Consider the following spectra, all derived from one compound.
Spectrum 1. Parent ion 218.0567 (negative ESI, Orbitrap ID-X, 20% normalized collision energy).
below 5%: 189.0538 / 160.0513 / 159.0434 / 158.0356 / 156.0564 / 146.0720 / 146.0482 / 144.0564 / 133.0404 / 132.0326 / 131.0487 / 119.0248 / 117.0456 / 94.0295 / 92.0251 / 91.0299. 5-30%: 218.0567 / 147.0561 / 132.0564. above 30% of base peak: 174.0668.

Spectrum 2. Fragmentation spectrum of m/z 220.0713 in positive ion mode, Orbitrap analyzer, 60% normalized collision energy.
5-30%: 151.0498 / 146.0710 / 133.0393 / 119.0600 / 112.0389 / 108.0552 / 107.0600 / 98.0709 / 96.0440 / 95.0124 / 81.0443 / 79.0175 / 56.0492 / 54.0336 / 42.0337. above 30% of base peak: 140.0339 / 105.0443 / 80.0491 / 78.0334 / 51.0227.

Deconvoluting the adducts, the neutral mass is 219.0640 from 218.0567 as [M-H]-; 219.0640 from 220.0713 as [M+H]+.
FORMULA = C10H9N3O3
FRAGMENTS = from the [M+H]+ precursor, 140.0339 C6H6NO3+; 81.0443 C4H5N2+; 80.0491 C5H6N+; 79.0175 C5H3O+; 78.0334 C5H4N+
SMILES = Cn1cc(-n2cc(C(=O)O)ccc2=O)cn1
